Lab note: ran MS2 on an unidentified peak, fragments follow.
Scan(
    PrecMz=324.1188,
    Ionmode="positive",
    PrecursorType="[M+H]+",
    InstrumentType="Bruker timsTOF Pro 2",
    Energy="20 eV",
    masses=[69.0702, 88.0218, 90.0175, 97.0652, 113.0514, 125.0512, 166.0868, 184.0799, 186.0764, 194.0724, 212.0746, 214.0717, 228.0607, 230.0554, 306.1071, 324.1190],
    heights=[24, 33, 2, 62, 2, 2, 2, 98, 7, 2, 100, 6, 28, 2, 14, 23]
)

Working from [M+H]+: M = 324.1188 - 1.0073 = 323.1115 Da.
57 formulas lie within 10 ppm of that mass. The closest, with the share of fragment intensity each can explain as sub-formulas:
C12H19F2N3O3S 0.0 ppm, 99%
C13H23FNO3PS -1.6 ppm, 100%
C15H18FN3O2S +3.6 ppm, 100%
Equal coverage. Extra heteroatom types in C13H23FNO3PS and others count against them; C15H18FN3O2S stands (+3.6 ppm, RDBE 8).
Peak-by-peak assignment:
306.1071 C15H17FN3OS+, loss of water (H2O)
228.0607 C9H11FN3OS+, loss of C6H8O
212.0746 C10H14NO2S+, loss of C5H5FN2
97.0652 C6H9O+, loss of C9H10FN3OS
88.0218 C3H6NS+, loss of C12H13FN2O2
69.0702 C5H9+, loss of C10H10FN3O2S
Fragment-to-structure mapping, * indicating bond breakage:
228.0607 *N1CSCC1C(=O)Nc1ccc(F)cn1
212.0746 *C(=O)C1CSCN1C(=O)C1CCCC1
97.0652 *C(=O)C1CCCC1
88.0218 *C1CSCN1*
The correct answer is 3-cyclopentanecarbonyl-N-(5-fluoropyridin-2-yl)-1,3-thiazolidine-4-carboxamide, C15H18FN3O2S, SMILES O=C(Nc1ccc(F)cn1)C1CSCN1C(=O)C1CCCC1.
